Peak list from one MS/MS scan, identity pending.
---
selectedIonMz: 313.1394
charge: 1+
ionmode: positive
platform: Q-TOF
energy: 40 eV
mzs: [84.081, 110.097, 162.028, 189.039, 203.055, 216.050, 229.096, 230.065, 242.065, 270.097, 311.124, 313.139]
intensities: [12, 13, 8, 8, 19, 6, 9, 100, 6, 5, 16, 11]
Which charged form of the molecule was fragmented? [M+H]+. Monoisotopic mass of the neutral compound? 312.1310. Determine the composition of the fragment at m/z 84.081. C5H10N+. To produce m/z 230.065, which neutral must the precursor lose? C5H9N. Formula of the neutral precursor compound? C13H15F3N6. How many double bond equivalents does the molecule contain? 8. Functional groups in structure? tertiary amine, piperazine, pyrrolidine, pyrimidine, trifluoromethyl. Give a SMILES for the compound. FC(F)(F)c1cc(N2CCN3CCCC3C2)n2ncnc2n1.
